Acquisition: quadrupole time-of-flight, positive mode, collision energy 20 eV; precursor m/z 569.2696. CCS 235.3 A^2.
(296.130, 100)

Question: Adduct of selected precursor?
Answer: [2M+Na]+
Question: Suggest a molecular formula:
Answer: C13H23NO3S
